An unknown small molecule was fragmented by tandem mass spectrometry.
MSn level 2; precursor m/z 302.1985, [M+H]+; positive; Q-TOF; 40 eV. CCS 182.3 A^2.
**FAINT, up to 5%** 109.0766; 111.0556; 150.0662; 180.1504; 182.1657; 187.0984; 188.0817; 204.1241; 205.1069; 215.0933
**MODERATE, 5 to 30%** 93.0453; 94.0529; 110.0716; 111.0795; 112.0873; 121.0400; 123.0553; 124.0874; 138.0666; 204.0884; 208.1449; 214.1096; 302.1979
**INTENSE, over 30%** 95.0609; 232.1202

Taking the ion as [M+H]+, the neutral mass is 302.1985 - 1.0073 = 301.1912 Da.
Of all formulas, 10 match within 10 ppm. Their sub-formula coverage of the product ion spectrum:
C13H24FN5O2 -0.6 ppm, 49%
C8H25ClFN9 +2.2 ppm, 62%
C14H28N3O2P -2.3 ppm, 80%
C16H23N5O +3.2 ppm, 99%
C13H27N5OS -8.0 ppm, 49%
In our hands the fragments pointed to C16H23N5O: +3.2 ppm, RDBE 8.
Identify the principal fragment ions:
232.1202 C11H14N5O+, loss of C5H10
138.0666 C6H8N3O+, loss of C10H16N2
121.0400 C6H5N2O+, loss of C10H19N3
95.0609 C5H7N2+, loss of C11H17N3O
94.0529 C5H6N2+, loss of C11H18N3O
Give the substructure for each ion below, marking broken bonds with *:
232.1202 *n1ncc(NC(=O)c2ccnnc2C)c1CC
138.0666 *NC(=O)c1ccnnc1C
121.0400 *C(=O)c1ccnnc1C
95.0609 *c1ccnnc1C
Result: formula C16H23N5O, SMILES CCc1c(NC(=O)c2ccnnc2C)cnn1CCC(C)C
Isomeric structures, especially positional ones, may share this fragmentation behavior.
